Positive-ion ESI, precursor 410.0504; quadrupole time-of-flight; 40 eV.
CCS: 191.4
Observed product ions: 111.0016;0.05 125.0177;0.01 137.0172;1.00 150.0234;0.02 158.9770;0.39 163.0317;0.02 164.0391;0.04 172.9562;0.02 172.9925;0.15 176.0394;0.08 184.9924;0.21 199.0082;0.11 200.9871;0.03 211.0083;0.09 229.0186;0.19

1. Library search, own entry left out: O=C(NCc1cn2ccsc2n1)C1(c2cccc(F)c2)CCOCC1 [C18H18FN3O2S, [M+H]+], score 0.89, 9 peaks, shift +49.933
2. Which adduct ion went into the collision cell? [M+H]+
3. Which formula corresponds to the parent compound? C18H17Cl2N3O2S
4. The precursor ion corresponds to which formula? C18H18Cl2N3O2S+
5. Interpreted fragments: 184.9924 C9H7Cl2+, 158.9770 C7H5Cl2+, 137.0172 C6H5N2S+
6. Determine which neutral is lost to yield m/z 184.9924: C9H11N3O2S
7. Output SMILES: c1(C2(C(=O)NCc3cn4ccsc4n3)CCOCC2)ccc(Cl)cc1Cl
